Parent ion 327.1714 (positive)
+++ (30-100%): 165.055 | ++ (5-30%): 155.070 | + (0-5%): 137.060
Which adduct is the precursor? [M+H]+. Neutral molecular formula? C19H22N2O3. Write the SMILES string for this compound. COc1cc(OC)cc(C(=O)N2CCC(Nc3ccccc3)C2)c1. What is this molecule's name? 1-(3,5-dimethoxybenzoyl)-N-phenylpyrrolidin-3-amine. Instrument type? Orbitrap ID-X. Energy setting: NCE 30.
